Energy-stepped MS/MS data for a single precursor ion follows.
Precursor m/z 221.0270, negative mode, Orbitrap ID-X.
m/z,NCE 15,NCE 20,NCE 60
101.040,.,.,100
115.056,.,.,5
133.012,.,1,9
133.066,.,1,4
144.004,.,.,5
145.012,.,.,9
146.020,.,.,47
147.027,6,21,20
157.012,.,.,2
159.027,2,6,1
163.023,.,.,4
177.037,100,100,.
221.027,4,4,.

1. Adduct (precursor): [M-H]-
2. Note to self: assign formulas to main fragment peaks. 177.037 C10H9OS-; 147.027 C9H7S-; 146.020 C9H6S-
3. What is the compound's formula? C11H10O3S
4. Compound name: 3-(methoxymethyl)-1-benzothiophene-2-carboxylic acid
5. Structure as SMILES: COCc1c(C(=O)O)sc2ccccc12
